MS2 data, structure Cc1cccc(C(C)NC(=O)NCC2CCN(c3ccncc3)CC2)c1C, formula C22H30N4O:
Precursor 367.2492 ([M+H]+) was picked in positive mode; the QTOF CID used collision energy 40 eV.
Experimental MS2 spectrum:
367.250 7 C22H31N4O+
235.156 9 C12H19N4O+
218.130 100 C12H16N3O+
192.151 11 C11H18N3+
175.124 12 C11H15N2+
133.102 29 C10H13+
CCS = 191.2
